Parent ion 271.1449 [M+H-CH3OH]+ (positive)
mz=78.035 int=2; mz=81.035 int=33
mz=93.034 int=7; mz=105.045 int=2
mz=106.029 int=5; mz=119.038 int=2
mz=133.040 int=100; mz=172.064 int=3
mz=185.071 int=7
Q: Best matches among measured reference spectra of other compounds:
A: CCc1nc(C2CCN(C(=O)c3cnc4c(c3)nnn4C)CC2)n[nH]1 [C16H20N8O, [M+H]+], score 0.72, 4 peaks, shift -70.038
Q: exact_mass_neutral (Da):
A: 302.1630
Q: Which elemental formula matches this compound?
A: C17H22N2O3
Q: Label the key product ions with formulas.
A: 133.040 C7H5N2O+, 93.034 C6H5O+, 81.035 C5H5O+
Q: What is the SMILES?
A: COC(C)(c1nc(-c2ccc(OC(C)C)cc2)no1)C1CC1
Q: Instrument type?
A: Bruker timsTOF Pro 2
Q: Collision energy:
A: 60 eV
Q: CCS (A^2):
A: 173.9
